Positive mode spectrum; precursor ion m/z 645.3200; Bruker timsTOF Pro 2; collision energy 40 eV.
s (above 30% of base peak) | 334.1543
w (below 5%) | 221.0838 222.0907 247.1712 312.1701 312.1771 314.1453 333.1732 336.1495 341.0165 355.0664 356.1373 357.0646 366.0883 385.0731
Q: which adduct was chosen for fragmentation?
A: [2M+Na]+
Q: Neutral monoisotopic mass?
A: 311.1645
Q: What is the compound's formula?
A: C15H22FN3O3
